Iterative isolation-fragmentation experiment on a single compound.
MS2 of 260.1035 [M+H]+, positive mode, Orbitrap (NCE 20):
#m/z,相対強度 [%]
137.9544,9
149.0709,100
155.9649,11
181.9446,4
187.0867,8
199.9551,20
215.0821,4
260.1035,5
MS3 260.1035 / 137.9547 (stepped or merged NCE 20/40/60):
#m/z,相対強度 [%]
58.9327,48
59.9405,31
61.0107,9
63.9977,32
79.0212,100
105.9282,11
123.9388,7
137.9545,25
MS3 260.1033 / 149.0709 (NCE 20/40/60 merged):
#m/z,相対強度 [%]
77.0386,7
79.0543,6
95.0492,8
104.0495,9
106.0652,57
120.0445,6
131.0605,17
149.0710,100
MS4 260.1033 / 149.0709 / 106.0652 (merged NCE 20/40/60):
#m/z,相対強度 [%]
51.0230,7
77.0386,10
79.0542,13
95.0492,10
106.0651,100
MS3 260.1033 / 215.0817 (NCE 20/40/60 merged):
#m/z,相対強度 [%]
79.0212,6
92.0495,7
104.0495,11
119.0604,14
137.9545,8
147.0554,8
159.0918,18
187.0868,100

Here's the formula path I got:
C13H14N3O3+, minus C5H5NO2 gives C8H9N2O+, minus CHNO gives C7H8N+
C13H14N3O3+, minus CH3NO gives C12H11N2O2+
formula: C13H13N3O3
class: Isoindolines
name: Lenalidomide
smiles: Nc1cccc2c1CN(C1CCC(=O)NC1=O)C2=O
